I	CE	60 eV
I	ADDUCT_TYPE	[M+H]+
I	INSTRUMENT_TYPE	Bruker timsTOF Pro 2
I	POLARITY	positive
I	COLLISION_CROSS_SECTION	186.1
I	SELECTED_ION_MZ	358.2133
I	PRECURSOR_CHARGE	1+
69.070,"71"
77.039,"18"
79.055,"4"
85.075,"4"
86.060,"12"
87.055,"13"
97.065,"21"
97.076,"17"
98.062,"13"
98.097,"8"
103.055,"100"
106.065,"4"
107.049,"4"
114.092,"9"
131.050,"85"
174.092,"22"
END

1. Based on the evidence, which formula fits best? C20H27N3O3
2. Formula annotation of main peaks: 174.092 C11H12NO+; 131.050 C9H7O+; 103.055 C8H7+; 97.065 C6H9O+; 69.070 C5H9+
3. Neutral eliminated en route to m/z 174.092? C9H16N2O2
4. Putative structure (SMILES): O=C1CC(c2ccccc2)N(C(=O)CCNC(=O)C2CCCC2)CCN1
5. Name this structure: N-[3-oxo-3-(5-oxo-7-phenyl-1,4-diazepan-1-yl)propyl]cyclopentanecarboxamide
